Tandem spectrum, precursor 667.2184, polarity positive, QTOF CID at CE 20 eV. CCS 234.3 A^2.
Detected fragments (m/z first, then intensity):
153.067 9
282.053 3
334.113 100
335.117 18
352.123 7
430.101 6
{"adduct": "[2M+H]+", "neutral_mass": "333.1049", "formula": "C12H14F3N5O3", "precursor_ion": "C24H29F6N10O6+", "smiles": "N(C(=O)Nc1cc(C(C)C)on1)C(C)c1nc(C(F)(F)F)no1", "name": "3-[5-(propan-2-yl)-1,2-oxazol-3-yl]-1-{1-[3-(trifluoromethyl)-1,2,4-oxadiazol-5-yl]ethyl}urea"}
